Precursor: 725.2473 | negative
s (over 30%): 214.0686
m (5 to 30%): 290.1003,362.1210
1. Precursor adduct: [2M-H]-
2. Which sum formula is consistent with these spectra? C19H19F2NO4
3. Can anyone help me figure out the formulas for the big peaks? 362.1210 C19H18F2NO4-; 290.1003 C16H14F2NO2-; 214.0686 C10H10F2NO2-
4. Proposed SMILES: COc1ccccc1CC(=O)N(CCC(=O)O)Cc1cccc(F)c1F
5. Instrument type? Bruker timsTOF Pro 2
6. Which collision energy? 40 eV
7. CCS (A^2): 255.8
